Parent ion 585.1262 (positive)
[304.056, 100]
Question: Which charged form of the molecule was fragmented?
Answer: [2M+Na]+
Question: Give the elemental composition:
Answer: C11H11F4NO3
Question: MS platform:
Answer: Bruker timsTOF Pro 2
Question: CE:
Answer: 40 eV
Question: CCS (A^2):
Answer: 215.8
